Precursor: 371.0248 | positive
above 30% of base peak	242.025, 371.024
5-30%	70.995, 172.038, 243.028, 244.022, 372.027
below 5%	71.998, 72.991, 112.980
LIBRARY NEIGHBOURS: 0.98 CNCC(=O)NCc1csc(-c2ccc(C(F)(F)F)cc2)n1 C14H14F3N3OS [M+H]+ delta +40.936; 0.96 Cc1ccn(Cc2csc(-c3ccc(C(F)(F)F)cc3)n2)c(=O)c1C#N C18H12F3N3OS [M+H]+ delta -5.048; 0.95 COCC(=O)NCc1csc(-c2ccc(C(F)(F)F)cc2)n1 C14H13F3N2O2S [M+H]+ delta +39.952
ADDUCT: [M+H]+
FORMULA: C14H9F3N4OS2
PRECURSOR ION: C14H10F3N4OS2+
FRAGMENTS: 242.025 C11H7F3NS+
RDBE: 11
SMILES: O=C(NCc1csc(-c2ccc(C(F)(F)F)cc2)n1)c1cnsn1
INSTRUMENT: Bruker timsTOF Pro 2
COLLISION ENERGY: stepped 20/40/60 eV
CCS: 179.7
